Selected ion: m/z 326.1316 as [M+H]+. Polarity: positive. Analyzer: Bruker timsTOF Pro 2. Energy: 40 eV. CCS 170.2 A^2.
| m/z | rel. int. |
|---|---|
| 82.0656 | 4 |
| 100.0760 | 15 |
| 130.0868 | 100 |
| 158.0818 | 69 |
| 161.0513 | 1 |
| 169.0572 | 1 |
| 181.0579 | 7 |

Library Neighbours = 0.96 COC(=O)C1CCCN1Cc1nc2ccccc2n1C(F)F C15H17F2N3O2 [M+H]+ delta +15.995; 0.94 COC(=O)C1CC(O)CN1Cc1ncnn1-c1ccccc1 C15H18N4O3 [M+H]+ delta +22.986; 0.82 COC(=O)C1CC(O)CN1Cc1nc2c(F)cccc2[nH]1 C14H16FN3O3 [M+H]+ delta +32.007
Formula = C15H17F2N3O3
Precursor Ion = C15H18F2N3O3+
Fragments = 181.0579 C9H7F2N2+; 158.0818 C7H12NO3+; 130.0868 C6H12NO2+; 100.0760 C5H10NO+; 82.0656 C5H8N+
Rdbe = 8
Smiles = COC(=O)C1CC(O)CN1Cc1nc2ccccc2n1C(F)F
Name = methyl (2S,4R)-1-{[1-(difluoromethyl)-1H-1,3-benzodiazol-2-yl]methyl}-4-hydroxypyrrolidine-2-carboxylate
